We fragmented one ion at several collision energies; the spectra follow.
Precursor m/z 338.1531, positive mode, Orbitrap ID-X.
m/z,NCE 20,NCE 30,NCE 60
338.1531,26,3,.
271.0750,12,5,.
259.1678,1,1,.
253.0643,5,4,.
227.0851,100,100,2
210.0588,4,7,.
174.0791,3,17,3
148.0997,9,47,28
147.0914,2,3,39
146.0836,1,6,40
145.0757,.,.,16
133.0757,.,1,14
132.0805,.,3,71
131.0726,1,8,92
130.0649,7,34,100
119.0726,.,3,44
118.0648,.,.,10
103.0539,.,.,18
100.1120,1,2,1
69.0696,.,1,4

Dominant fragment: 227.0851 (C10H15N2O2S+) at low energy, 130.0649 (C9H8N+) at high energy.
Question: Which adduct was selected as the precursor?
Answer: [M+H]+
Question: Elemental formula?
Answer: C16H23N3O3S
Question: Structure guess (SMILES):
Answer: C1CN(C(=O)NCC2CCC2)Cc2cccc(NS(C)(=O)=O)c21
